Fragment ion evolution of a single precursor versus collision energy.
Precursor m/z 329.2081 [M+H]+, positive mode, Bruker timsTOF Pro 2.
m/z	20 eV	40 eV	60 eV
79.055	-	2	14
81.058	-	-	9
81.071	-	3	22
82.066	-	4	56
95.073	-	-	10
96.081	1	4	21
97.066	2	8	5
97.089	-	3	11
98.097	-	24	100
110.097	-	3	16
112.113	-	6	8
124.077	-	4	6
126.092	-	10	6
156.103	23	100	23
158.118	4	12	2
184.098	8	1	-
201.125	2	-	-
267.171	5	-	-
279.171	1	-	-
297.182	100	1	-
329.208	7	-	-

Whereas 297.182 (C15H25N2O4+) is the most intense fragment under gentle conditions, 98.097 (C6H12N+) prevails under harsh ones.
{"fragments": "297.182 C15H25N2O4+, 158.118 C8H16NO2+, 156.103 C8H14NO2+, 126.092 C7H12NO+, 110.097 C7H12N+, 98.097 C6H12N+, 97.089 C6H11N+, 96.081 C6H10N+", "formula": "C16H28N2O5", "smiles": "O(C)C(=O)C1(C)CN(C(=O)NCC2(OC)CCOCC2)CC1C"}
